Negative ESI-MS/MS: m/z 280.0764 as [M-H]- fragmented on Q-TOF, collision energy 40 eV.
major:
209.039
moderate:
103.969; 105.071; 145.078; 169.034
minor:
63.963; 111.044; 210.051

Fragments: 169.034 C8H9O2S-; 105.071 C8H9-; 63.963 O2S-
Formula: C12H15N3O3S
Rdbe: 7
Groups: sulfonamide; benzene ring
Smiles: CCc1nnc(NS(=O)(=O)c2ccc(C)cc2C)o1
